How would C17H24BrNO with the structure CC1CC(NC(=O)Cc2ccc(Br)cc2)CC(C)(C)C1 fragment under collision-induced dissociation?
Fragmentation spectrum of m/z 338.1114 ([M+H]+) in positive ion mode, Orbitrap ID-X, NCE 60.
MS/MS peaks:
41.039 <33>, 55.054 <94>, 57.070 <65>, 69.070 <551>, 83.085 <124>, 168.965 <1000>, 213.986 <128>
